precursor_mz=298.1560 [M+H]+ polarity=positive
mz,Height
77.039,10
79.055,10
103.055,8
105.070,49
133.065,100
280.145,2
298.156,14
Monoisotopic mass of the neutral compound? 297.1477. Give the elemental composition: C17H19N3O2. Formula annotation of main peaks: 133.065 C9H9O+; 105.070 C8H9+; 77.039 C6H5+. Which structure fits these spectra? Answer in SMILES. Cc1cccc(C(=O)NCc2cc(=O)[nH]c(C3CC3)n2)c1C. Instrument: Bruker timsTOF Pro 2. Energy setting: 20/40/60 eV combined.
